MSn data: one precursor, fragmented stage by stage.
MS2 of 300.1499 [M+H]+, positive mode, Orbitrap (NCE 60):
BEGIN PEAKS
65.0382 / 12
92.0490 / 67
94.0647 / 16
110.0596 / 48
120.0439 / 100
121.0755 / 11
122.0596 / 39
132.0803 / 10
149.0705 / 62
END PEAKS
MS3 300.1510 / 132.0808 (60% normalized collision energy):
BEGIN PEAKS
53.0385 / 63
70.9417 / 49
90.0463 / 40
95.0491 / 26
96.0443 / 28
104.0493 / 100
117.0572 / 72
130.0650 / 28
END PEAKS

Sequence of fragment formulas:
C17H19FN3O+, minus C8H9FN2O gives C9H10N+
1. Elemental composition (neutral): C17H18FN3O
2. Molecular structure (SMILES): Cc1ccc(C(=O)N2CCC(F)(c3cccnc3)CC2)cn1
